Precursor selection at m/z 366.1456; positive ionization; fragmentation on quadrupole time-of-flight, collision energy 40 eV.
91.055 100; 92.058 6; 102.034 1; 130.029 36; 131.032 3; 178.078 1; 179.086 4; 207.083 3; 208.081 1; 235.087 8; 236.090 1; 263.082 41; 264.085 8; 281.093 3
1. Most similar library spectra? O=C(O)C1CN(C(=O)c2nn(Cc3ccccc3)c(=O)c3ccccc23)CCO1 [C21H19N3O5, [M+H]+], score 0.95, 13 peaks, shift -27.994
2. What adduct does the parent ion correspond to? [M+H]+
3. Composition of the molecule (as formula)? C20H19N3O4
4. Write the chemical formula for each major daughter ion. 263.082 C16H11N2O2+, 235.087 C15H11N2O+, 130.029 C8H4NO+, 91.055 C7H7+
5. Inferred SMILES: CC(CNC(=O)c1nn(Cc2ccccc2)c(=O)c2ccccc12)C(=O)O
6. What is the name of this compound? (2S)-3-[(3-benzyl-4-oxo-3,4-dihydrophthalazin-1-yl)formamido]-2-methylpropanoic acid
